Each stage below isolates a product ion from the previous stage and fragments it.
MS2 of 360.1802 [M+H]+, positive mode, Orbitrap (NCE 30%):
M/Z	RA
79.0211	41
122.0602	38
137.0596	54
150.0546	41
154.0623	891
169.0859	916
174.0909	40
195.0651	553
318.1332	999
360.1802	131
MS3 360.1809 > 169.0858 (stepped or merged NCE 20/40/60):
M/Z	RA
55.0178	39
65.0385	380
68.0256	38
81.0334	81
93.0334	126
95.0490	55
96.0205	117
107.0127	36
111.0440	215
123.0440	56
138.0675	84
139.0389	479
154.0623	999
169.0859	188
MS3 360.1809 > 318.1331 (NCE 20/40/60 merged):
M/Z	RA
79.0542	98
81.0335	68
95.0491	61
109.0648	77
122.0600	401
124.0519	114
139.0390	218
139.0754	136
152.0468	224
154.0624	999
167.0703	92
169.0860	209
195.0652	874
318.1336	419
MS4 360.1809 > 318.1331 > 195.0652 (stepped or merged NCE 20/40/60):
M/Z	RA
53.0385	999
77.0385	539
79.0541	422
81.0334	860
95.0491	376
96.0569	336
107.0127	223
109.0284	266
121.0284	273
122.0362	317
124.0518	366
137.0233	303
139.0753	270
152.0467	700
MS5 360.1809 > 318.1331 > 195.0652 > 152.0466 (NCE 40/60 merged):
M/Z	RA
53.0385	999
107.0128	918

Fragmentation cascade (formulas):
C20H26NO5+ -(C11H13NO2)-> C9H13O3+
C20H26NO5+ -(C3H6)-> C17H20NO5+ -(C7H9NO)-> C10H11O4+ -(C2H3O)-> C8H8O3+
- Molecular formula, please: C20H25NO5
- Putative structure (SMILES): COc1cc(C(=O)Nc2cc(C)c(O)cc2C(C)C)cc(OC)c1OC
